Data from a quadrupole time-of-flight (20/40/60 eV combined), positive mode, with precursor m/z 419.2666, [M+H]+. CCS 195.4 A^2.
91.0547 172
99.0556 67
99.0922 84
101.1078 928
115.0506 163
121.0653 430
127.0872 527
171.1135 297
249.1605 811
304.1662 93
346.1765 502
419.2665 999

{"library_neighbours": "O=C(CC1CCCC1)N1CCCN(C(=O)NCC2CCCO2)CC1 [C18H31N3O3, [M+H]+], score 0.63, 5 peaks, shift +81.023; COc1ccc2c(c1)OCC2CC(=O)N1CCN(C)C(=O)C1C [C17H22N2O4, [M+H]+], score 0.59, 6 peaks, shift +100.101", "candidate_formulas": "C15H34N10O2S (+1.5 ppm), C22H34N4O4 (+3.2 ppm), C22H42O3S2 (+4.3 ppm), C15H31FN10O3 (+6.8 ppm), C18H30N10O2 (+9.6 ppm); 52 CHNOPSFCl formulas within 10 ppm", "formula": "C22H34N4O4", "fragments": "346.1765 C18H24N3O4+; 249.1605 C14H21N2O2+; 171.1135 C8H15N2O2+; 127.0872 C6H11N2O+; 121.0653 C8H9O+; 115.0506 C4H7N2O2+; 101.1078 C5H13N2+; 91.0547 C7H7+", "diagnostic_ions": "91.0547 = benzyl/tropylium", "groups": "amide, methoxy, urea, benzene ring", "smiles": "CCC(C)NC(=O)CCNC(=O)N1CCCN(C(=O)Cc2ccccc2OC)CC1"}
